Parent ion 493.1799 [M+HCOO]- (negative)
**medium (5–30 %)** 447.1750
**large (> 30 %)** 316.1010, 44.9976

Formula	C26H28N2O3S
Neutral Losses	CH2O2 (formic acid from the adduct) to 447.1750
Groups	amide; sulfonamide; benzene ring
Smiles	c1cccc(C(CC(=O)NCCS(=O)(=O)N2CCc3ccccc3C2)c2ccccc2)c1
Instrument	Orbitrap ID-X
Collision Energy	NCE 15%
